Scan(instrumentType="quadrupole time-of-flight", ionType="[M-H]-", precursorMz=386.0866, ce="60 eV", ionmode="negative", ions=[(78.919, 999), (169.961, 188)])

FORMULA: C19H22BrN3O
FRAGMENTS: 169.961 C6H5BrN-, 78.919 Br-
DIAGNOSTIC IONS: 78.919 = bromide
SMILES: O=C(CNc1ccccc1N1CCCCC1)Nc1ccc(Br)cc1
